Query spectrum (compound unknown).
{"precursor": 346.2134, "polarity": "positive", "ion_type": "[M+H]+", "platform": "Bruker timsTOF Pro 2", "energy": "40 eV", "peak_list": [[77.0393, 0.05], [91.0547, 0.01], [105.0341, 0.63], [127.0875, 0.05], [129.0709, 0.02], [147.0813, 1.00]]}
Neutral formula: C19H27N3O3
Record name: 3,3-dimethyl-1-[1-(2-phenyloxolane-2-carbonyl)piperidin-4-yl]urea
Top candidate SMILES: CN(C)C(=O)NC1CCN(C(=O)C2(c3ccccc3)CCCO2)CC1
